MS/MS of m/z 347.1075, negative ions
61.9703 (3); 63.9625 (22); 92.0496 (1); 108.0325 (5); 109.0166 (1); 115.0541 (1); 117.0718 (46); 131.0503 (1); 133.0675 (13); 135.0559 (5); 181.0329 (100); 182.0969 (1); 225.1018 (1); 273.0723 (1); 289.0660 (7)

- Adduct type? [M-H]-
- Formula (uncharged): C17H20N2O4S
- Which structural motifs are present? methoxy, sulfonamide, benzene ring, pyridine
- Assigned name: N-[1-(2-methoxyethyl)-6-oxo-1,6-dihydropyridin-3-yl]-2,3-dihydro-1H-indene-5-sulfonamide
- Canonical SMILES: COCCn1cc(NS(=O)(=O)c2ccc3c(c2)CCC3)ccc1=O
- Instrument: Bruker timsTOF Pro 2
- CE: 60 eV
- Collision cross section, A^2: 183.4
